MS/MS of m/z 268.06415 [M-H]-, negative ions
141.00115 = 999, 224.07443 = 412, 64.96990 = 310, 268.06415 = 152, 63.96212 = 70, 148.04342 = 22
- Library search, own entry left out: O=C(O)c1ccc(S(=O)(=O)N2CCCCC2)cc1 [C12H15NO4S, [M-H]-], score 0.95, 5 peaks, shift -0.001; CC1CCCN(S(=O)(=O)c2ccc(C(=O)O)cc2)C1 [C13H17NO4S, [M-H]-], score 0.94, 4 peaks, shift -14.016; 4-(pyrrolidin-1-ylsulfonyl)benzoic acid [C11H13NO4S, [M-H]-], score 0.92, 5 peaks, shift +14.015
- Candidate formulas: C13H8FN5O (+0.5 ppm), C9H13F2NO6 (+1.2 ppm), C13H16FNS2 (+2.3 ppm), C12H15NO4S (-2.8 ppm); 9 CHNOPSFCl formulas within 5 ppm
- Formula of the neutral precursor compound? C12H15NO4S
- Which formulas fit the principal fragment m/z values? 224.07443 C11H14NO2S-, 141.00115 C6H5O2S-, 64.96990 HO2S-
- Losses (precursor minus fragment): CO2 (carbon dioxide) to 224.07443
- Structure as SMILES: OC(=O)c1ccccc1S(=O)(=O)N1CCCCC1
- Give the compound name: 2-(piperidin-1-ylsulfonyl)benzoic acid
- Instrument: Orbitrap ID-X
- CE: NCE 15%
